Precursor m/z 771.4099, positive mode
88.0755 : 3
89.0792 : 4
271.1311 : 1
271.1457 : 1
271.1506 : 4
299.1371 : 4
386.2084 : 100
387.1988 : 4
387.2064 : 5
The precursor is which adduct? [2M+H]+. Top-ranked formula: C21H27N3O4. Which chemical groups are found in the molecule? amide; benzene ring; morpholine. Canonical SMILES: Cc1nc(CC(C)C)oc1C(=O)Nc1ccc(CC(=O)N2CCOCC2)cc1. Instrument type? Bruker timsTOF Pro 2. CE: 40 eV. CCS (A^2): 292.2.
